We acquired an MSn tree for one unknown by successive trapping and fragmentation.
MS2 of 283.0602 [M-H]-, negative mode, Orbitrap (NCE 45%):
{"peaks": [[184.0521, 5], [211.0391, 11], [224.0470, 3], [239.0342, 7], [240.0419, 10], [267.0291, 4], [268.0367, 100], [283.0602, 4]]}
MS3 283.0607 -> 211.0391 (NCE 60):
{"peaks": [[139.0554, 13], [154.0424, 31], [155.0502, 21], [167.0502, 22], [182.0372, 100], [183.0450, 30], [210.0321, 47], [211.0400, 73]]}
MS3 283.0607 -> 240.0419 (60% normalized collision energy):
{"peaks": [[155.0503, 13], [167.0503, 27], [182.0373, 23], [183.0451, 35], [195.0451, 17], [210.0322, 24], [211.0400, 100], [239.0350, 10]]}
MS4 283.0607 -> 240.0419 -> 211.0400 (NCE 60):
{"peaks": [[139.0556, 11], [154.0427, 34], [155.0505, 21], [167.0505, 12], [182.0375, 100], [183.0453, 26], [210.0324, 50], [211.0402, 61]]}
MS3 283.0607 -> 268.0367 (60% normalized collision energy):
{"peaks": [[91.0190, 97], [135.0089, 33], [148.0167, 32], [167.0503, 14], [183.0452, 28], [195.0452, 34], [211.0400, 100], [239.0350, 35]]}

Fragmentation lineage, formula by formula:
C16H11O5- -(C2H3O)-> C14H8O4- -(CHO)-> C13H7O3-
C16H11O5- -(CH3)-> C15H8O5-
{"formula": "C16H12O5", "np_class": "Shikimates and Phenylpropanoids / Isoflavonoids / Isoflavones", "smiles": "c1(=O)c(-c2ccc(O)c(OC)c2)coc2cc(O)ccc12", "name": "3'-Methoxydaidzein", "main_family": "Fabaceae"}
